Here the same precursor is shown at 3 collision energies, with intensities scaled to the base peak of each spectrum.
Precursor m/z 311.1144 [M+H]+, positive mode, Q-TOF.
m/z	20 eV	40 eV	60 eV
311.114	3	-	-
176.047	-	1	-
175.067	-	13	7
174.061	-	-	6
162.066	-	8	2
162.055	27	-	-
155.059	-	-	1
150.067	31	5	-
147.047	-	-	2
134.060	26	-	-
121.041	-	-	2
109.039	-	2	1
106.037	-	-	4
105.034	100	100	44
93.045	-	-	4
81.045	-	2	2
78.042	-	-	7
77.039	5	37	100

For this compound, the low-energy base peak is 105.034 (C7H5O+) and the high-energy base peak is 77.039 (C6H5+).
{"fragments": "162.055 C9H8NO2+, 150.067 C7H8N3O+, 134.060 C8H8NO+, 105.034 C7H5O+, 77.039 C6H5+", "formula": "C16H14N4O3", "smiles": "Cc1noc2ncc(NC(=O)CNC(=O)c3ccccc3)cc12"}
